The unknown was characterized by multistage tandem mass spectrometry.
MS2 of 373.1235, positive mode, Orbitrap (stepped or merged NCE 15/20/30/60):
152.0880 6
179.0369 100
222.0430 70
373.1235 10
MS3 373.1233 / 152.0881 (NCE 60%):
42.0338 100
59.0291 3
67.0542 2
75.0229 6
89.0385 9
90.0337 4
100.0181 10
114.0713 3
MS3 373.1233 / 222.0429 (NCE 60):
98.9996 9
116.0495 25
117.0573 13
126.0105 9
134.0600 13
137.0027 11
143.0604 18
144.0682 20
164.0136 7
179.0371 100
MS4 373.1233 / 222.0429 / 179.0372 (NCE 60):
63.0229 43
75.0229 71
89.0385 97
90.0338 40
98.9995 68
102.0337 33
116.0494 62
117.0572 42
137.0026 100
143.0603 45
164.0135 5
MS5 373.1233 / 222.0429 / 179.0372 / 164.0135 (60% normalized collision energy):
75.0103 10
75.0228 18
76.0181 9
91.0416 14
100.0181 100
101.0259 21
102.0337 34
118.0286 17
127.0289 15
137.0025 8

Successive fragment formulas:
C16H20ClF2N4O2+, minus C10H8ClN3O gives C6H12F2NO+
C16H20ClF2N4O2+, minus C6H11F2NO gives C10H9ClN3O+, minus CHNO gives C9H8ClN2+, minus CH3 gives C8H5ClN2+
{"adduct": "[M+H]+", "formula": "C16H19ClF2N4O2", "smiles": "Cn1c(CNC(=O)N2CCC(F)(F)C(CO)C2)nc2cccc(Cl)c21"}
